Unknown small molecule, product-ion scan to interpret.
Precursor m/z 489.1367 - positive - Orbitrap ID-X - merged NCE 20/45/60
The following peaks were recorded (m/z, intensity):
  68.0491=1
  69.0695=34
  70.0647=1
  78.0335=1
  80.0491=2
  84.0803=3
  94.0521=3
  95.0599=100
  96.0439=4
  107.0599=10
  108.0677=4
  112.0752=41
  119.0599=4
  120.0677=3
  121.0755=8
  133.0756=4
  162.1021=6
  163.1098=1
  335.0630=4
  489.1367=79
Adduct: [M+H]+
Neutral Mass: 488.1300
Precursor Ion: C21H25N6O4S2+
Diagnostic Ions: 84.0803 = tetrahydropyridinium (piperidine type)
Formula: C21H24N6O4S2
Groups: amide, aniline nitrogen, sulfonamide, pyridine, piperidine, piperazine, thiophene
Name: 1-({4-[5-(PIPERIDINE-1-CARBONYL)-1,3,4-OXADIAZOL-2-YL]THIOPHEN-2-YL}SULFONYL)-4-(PYRIDIN-2-YL)PIPERAZINE
Smiles: n1nc(C(=O)N2CCCCC2)oc1-c1csc(S(=O)(=O)N2CCN(c3ccccn3)CC2)c1
